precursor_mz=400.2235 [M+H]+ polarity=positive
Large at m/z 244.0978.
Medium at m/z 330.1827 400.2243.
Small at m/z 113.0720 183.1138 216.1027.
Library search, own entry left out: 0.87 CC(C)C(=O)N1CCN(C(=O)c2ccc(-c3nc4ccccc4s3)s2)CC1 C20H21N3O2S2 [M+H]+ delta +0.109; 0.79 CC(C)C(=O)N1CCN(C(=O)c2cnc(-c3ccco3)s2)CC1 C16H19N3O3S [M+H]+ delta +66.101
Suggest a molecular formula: C22H29N3O4
Formula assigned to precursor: C22H30N3O4+
Determine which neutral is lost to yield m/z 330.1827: C4H6O
Tentative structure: CCOc1cc2c(c3[nH]c(C(=O)N4CCN(C(=O)C(C)C)CC4)cc13)OC(C)C2
Instrument: Bruker timsTOF Pro 2
Energy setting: 20 eV
CCS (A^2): 202.1
